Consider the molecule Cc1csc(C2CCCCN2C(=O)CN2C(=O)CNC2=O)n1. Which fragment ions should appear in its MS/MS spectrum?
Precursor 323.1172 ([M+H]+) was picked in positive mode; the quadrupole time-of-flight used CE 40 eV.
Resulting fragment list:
strong (>30%): 70.0653 [C4H8N+] 84.0810 [C5H10N+] 100.0217 [C4H6NS+] 113.0351 [C4H5N2O2+] 166.0692 [C9H12NS+]
medium (5-30%): 85.0398 [C3H5N2O+] 112.0221 [C5H6NS+] 137.0299 [C7H7NS+] 138.0377 [C7H8NS+] 151.0448 [C8H9NS+] 164.0526 [C9H10NS+] 168.0655 [C8H10NO3+] 183.0958 [C9H15N2S+] 193.0804 [C10H13N2S+] 205.0793 [C11H13N2S+] 323.1193 [C14H19N4O3S+]
Ion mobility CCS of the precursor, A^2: 168.0
